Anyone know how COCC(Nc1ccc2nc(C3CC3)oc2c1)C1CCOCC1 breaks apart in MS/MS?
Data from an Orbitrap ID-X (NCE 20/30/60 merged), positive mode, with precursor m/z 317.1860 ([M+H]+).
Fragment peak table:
55.0543 366 C4H7+
67.0542 288 C5H7+
79.0543 134 C6H7+
80.0496 227 C5H6N+
81.0698 298 C6H9+
83.0492 242 C5H7O+
91.0543 179 C7H7+
93.0698 390 C7H9+
95.0493 159 C6H7O+
111.0803 498 C7H11O+
143.1066 309 C8H15O2+
174.0794 101 C10H10N2O+
175.0867 581 C10H11N2O+
187.0868 476 C11H11N2O+
285.1600 400 C17H21N2O2+
317.1862 999 C18H25N2O3+
